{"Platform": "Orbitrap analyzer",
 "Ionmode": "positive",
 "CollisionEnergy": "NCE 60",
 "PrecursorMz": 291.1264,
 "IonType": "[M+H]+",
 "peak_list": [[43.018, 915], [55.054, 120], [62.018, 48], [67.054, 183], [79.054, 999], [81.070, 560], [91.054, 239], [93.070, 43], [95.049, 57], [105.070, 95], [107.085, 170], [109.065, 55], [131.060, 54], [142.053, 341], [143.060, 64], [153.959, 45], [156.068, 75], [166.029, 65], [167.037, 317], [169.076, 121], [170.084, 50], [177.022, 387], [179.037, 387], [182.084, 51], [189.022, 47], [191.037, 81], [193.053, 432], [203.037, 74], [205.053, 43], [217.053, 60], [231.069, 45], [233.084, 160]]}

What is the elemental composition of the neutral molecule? C16H19ClN2O. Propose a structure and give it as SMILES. Cc1c(N2C3CCC2CC(C)(O)C3)ccc(C#N)c1Cl.
